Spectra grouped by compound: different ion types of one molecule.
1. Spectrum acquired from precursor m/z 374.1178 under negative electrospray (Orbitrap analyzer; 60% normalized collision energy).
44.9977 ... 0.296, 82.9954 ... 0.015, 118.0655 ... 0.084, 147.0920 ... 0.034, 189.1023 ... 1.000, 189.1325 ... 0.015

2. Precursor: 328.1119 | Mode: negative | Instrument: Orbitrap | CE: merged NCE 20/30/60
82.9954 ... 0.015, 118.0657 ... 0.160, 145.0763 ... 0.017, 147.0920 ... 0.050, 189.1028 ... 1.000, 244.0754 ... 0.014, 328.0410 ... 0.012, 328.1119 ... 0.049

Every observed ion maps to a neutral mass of 329.1196 from 374.1178 as [M+HCOO]-; 329.1192 from 328.1119 as [M-H]-.
What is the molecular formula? C17H19N3O2S
Fragment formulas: from the [M-H]- precursor, 189.1028 C11H13N2O-, 147.0920 C9H11N2-, 118.0657 C8H8N-
Structure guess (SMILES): CC(=O)N1CCc2ccc(NC(=O)NCc3cccs3)cc2C1
